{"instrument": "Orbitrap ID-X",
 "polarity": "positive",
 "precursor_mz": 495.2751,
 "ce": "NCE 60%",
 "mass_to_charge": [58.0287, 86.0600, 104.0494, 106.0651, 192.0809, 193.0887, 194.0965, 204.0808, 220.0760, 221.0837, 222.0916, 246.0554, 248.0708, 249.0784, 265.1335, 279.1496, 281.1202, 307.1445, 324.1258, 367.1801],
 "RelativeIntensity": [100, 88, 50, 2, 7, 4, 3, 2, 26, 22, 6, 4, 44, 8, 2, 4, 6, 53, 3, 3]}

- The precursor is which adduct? [M+H]+
- What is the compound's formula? C31H34N4O2
- What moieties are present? amide, phenol, tertiary amine, benzene ring, indole, piperidine
- In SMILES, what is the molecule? CCN(C)C(=O)c1ccc2c(C(=Nc3ccc(CN4CCCCC4)cc3)c3ccccc3)c(O)[nH]c2c1
